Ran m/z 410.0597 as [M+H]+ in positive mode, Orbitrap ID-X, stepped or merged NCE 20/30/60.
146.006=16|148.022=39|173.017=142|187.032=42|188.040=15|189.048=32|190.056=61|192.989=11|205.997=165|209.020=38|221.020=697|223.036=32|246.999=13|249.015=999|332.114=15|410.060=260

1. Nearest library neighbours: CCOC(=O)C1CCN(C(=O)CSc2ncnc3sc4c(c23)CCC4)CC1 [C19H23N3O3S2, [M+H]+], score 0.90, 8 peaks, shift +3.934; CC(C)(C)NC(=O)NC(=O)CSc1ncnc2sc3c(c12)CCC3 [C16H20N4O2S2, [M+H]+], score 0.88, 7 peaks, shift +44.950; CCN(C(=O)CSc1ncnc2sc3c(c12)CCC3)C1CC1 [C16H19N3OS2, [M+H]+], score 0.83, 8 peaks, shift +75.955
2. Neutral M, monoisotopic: 409.0530
3. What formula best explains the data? C18H14F3N3OS2
4. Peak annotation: 249.015 C11H9N2OS2+, 221.020 C10H9N2S2+, 205.997 C9H6N2S2+, 173.017 C9H5N2S+, 148.022 C8H6NS+
5. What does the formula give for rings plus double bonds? 12
6. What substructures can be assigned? amide; thioether; benzene ring; thiophene; pyrimidine; trifluoromethyl
7. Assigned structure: O=C(CSc1ncnc2sc3c(c12)CCC3)Nc1cccc(C(F)(F)F)c1
